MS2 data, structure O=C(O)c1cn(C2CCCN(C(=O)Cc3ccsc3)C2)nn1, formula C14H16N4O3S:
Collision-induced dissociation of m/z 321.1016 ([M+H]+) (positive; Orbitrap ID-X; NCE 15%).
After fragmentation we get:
- tall, 30-100%: 84.081 [C5H10N+]; 208.079 [C11H14NOS+]
- medium, 5-30%: 123.092; 151.087; 169.097; 249.106
- short, 0-5%: 125.107; 166.032 [C8H8NOS+]; 231.095; 277.112 [C13H17N4OS+]; 321.102 [C14H17N4O3S+]
